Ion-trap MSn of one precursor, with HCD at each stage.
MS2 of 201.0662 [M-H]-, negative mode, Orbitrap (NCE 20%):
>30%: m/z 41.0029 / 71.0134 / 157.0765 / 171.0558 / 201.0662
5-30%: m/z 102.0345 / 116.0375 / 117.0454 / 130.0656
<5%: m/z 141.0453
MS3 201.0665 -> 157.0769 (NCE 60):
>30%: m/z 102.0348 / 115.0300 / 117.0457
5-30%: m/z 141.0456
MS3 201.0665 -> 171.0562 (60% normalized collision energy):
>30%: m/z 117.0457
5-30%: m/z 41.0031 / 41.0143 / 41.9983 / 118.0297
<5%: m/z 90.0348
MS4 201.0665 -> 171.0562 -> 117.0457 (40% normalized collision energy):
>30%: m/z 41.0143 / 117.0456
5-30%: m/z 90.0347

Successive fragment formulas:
C11H9N2O2- -(CO2)-> C10H9N2-
C11H9N2O2- -(CH2O)-> C10H7N2O- -(C3H2O)-> C7H5N2-
Neutral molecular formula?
C11H10N2O2
What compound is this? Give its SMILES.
C1(C(=O)O)CN(c2ccccc2C#N)C1
Known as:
1-(2-Cyanophenyl)azetidine-3-carboxylic acid
